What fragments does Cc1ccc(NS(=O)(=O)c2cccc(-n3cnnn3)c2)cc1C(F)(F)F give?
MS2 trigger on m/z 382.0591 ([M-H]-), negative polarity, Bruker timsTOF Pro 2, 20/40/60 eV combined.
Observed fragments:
high, above 30% of base peak: m/z 116.0380 382.0596
mid, 5-30%: m/z 115.0299 174.0540 180.0001 354.0539
low, below 5%: m/z 173.0459 290.0922
Ion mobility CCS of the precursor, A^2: 179.1
